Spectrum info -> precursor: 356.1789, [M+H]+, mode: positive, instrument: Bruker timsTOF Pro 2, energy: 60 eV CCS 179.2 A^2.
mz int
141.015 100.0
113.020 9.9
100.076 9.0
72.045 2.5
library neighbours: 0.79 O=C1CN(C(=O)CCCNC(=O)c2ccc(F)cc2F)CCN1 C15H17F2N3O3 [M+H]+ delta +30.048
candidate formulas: C17H23F2N3O3 (+2.5 ppm), C17H26FN3O2S (-3.8 ppm), C14H30ClN3O3S (+5.6 ppm); 46 CHNOPSFCl formulas within 10 ppm
formula: C17H23F2N3O3
fragments: 141.015 C7H3F2O+, 113.020 C6H3F2+, 100.076 C5H10NO+
name: 2-[(2,6-difluorophenyl)formamido]-N-[2-(dimethylcarbamoyl)ethyl]-3-methylbutanamide
smiles: CC(C)C(NC(=O)c1c(F)cccc1F)C(=O)NCCC(=O)N(C)C
